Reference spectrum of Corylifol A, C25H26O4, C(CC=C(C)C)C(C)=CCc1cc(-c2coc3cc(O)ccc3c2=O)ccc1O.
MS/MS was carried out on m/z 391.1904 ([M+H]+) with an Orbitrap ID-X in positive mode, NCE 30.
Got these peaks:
STRONG (>30%): [267.065 [C16H11O4+]]
MEDIUM (5-30%): [137.023]
WEAK (<5%): [69.069 [C5H9+],255.065 [C15H11O4+],81.069,239.070 [C15H11O3+],281.081]
